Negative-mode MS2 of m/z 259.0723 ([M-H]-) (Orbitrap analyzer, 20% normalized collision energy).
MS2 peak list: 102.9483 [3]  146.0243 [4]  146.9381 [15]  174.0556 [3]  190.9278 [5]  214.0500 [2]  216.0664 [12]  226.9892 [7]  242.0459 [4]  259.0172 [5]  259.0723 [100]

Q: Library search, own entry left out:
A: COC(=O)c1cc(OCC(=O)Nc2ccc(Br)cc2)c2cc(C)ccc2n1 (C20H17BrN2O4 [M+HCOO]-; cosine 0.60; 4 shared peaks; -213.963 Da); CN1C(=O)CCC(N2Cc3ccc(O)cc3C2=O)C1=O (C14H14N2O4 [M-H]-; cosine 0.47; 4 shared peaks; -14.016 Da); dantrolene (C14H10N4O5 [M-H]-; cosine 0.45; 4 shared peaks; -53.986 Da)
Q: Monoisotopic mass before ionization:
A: 260.0797
Q: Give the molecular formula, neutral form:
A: C13H12N2O4
Q: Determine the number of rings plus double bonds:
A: 9
Q: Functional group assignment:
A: lactam, imide, phenol, benzene ring
Q: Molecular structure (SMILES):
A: O=C1CCC(N2Cc3ccc(O)cc3C2=O)C(=O)N1
